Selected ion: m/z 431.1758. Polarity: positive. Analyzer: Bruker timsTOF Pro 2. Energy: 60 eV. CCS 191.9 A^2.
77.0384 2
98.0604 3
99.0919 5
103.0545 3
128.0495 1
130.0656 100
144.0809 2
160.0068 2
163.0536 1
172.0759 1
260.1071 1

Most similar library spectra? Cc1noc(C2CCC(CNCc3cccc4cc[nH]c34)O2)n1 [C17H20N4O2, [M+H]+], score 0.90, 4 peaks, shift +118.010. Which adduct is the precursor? [M+H]+. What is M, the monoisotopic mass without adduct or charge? 430.1675. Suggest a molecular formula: C21H26N4O4S. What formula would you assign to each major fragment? 130.0656 C9H8N+, 99.0919 C5H11N2+. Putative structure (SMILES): S(=O)(=O)(c1c(C)noc1C)N1CCCN(C(=O)CCc2c[nH]c3ccccc23)CC1.
